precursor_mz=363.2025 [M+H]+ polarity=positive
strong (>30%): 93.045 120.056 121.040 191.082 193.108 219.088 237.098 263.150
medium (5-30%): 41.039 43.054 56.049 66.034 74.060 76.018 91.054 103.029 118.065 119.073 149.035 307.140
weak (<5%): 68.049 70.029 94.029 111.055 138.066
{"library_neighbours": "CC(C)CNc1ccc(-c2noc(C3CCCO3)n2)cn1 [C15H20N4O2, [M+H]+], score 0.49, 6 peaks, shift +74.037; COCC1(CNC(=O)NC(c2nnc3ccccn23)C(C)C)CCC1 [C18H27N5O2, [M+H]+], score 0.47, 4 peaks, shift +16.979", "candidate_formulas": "C18H26N4O4 (-0.5 ppm), C11H26N10O2S (-2.4 ppm), C17H30O8 (+3.2 ppm), C11H23FN10O3 (+3.8 ppm); 23 CHNOPSFCl formulas within 5 ppm", "formula": "C18H26N4O4", "fragments": "193.108 C9H13N4O+, 191.082 C10H11N2O2+, 120.056 C6H6N3+", "smiles": "CC(C)C(=O)Nc1ncccc1C(=O)NC1CN(C(=O)OC(C)(C)C)C1", "instrument": "Orbitrap ID-X, MSn scans merged into one pseudo-MS2", "collision_energy": "NCE 15/20/30/40/60 merged"}
